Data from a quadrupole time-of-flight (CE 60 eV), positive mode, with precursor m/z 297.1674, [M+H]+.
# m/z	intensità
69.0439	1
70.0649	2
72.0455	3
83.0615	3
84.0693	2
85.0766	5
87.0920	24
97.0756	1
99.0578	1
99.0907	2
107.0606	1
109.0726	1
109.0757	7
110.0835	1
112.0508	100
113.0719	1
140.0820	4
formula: C12H20N6O3
smiles: CCNC(=O)N1CCN(C(=O)Cn2ncn(C)c2=O)CC1
name: N-ethyl-4-[2-(4-methyl-5-oxo-4,5-dihydro-1H-1,2,4-triazol-1-yl)acetyl]piperazine-1-carboxamide
